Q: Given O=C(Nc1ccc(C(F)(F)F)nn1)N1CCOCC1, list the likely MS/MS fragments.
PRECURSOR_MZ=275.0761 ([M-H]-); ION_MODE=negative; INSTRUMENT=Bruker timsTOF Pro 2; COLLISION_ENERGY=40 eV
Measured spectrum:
	94.0094 / 20
	108.9899 / 5
	111.9993 / 15
	114.0150 / 7
	132.0058 / 11
	135.0190 / 4
	160.0015 / 8
	162.0283 / 100
	188.0074 / 57
